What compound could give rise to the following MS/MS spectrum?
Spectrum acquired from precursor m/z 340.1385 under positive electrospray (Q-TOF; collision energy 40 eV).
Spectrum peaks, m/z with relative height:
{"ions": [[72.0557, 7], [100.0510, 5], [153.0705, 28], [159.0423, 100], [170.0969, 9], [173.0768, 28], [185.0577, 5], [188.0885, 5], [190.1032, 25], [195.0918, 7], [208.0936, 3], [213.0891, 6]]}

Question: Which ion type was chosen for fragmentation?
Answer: [M+H]+
Question: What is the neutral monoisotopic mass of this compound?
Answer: 339.1307
Question: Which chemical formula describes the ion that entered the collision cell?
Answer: C15H17F3N5O+
Question: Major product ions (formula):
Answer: 213.0891 C12H12F3+, 190.1032 C12H13FN+, 185.0577 C10H8F3+, 170.0969 C12H12N+, 159.0423 C8H6F3+
Question: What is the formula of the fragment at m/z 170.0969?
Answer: C12H12N+
Question: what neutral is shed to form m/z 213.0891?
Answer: C3H5N5O
Question: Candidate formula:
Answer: C15H16F3N5O
Question: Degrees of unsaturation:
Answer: 9
Question: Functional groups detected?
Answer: amide; benzene ring; trifluoromethyl
Question: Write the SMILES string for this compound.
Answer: C1(NC(=O)Cn2cnnn2)CCCC1c1ccccc1C(F)(F)F
